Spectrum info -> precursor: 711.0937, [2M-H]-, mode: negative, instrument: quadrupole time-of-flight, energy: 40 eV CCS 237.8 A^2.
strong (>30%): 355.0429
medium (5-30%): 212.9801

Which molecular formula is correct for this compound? C14H16N2O5S2. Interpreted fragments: 355.0429 C14H15N2O5S2-; 212.9801 C7H5N2O2S2-. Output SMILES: O=C(O)C1(CNS(=O)(=O)c2cnc3ccsc3c2)CCOCC1.
